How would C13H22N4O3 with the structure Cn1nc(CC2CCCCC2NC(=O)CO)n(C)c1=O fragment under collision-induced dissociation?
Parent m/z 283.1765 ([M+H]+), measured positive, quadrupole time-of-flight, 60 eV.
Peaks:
69.045 (rel. int. 7)
77.039 (rel. int. 6)
79.054 (rel. int. 21)
81.070 (rel. int. 30)
113.058 (rel. int. 5)
126.067 (rel. int. 100)
140.083 (rel. int. 5)
180.114 (rel. int. 10)
Ion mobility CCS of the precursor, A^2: 166.5
